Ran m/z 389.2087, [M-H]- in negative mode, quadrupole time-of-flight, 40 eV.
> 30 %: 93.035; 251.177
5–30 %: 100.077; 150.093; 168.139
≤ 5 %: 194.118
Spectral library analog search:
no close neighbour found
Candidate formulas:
C20H36FO2PS (+0.5 ppm), C21H30N2O5 (+1.3 ppm), C15H31N6O4P (+3.9 ppm), C15H32F2N2O7 (-4.6 ppm), C24H32F2S (-8.5 ppm); 65 CHNOPSFCl formulas within 10 ppm
Formula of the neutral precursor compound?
C21H30N2O5
Rings/DBs:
8
SMILES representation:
CC(C)(C)C(=O)N1CCC(C(=O)NC(C)(COc2ccccc2)C(=O)O)CC1
